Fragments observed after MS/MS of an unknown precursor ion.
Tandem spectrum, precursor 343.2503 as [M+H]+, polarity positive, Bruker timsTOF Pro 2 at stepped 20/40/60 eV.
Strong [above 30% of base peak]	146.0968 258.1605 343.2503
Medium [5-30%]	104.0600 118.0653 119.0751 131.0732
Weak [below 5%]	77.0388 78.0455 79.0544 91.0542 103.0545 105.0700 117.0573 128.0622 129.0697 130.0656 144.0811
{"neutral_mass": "342.2420", "precursor_ion": "C20H31N4O+", "fragments": "258.1605 C15H20N3O+, 146.0968 C10H12N+, 131.0732 C9H9N+, 130.0656 C9H8N+, 119.0751 C8H9N+, 118.0653 C8H8N+, 105.0700 C8H9+", "neutral_losses": "C5H11N (piperidine) to 258.1605", "diagnostic_ions": "77.0388 = phenyl", "formula": "C20H30N4O", "rdbe": "8", "groups": "amide, tertiary amine, aniline nitrogen, nitrile, benzene ring, piperidine", "smiles": "CC(Nc1ccc(CCN2CCCCC2)cc1)C(=O)N(C)CCC#N", "name": "N-(2-cyanoethyl)-N-methyl-2-({4-[2-(piperidin-1-yl)ethyl]phenyl}amino)propanamide"}
